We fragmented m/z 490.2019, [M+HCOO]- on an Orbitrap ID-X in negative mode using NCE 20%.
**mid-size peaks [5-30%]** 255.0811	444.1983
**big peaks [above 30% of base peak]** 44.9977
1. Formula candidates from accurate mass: C23H31N3O4S (+0.4 ppm), C31H27NO2 (-1.1 ppm), C21H33FNO6P (+1.7 ppm); 70 CHNOPSFCl formulas within 5 ppm
2. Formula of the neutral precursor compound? C23H31N3O4S
3. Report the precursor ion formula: C24H32N3O6S-
4. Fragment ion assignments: 444.1983 C23H30N3O4S-, 255.0811 C11H15N2O3S-
5. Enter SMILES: COc1ccccc1N1CCN(S(=O)(=O)CCNC(=O)CCCc2ccccc2)CC1
